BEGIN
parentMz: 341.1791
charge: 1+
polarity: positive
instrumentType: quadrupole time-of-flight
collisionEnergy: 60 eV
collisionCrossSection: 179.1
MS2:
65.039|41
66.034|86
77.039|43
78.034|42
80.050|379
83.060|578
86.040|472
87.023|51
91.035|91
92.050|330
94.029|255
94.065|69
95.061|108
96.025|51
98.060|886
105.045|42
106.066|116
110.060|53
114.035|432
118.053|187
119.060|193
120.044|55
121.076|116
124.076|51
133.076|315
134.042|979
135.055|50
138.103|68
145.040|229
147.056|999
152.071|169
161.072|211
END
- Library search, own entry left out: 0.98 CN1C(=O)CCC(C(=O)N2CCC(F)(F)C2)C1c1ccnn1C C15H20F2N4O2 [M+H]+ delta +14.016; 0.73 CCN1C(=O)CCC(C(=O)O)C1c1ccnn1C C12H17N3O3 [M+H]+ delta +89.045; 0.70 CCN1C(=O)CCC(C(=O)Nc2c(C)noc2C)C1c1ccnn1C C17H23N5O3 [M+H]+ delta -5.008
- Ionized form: [M+H]+
- What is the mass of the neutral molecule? 340.1711
- Best-fit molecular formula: C16H22F2N4O2
- Annotate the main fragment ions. 147.056 C8H7N2O+; 134.042 C5H6F2NO+; 114.035 C5H5FNO+; 98.060 C5H8NO+; 92.050 C6H6N+; 86.040 C4H5FN+; 83.060 C4H7N2+; 80.050 C5H6N+
- Candidate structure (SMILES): CCN1C(=O)CCC(C(=O)N2CCC(F)(F)C2)C1c1ccnn1C
